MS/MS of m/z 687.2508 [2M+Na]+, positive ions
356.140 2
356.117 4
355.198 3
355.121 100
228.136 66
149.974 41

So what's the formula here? C16H20N4O2S. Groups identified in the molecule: methoxy, urea, benzene ring. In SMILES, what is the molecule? COc1ccc(C2CCCCCN2C(=O)Nc2nncs2)cc1. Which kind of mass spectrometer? Bruker timsTOF Pro 2. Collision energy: 60 eV. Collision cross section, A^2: 266.1.
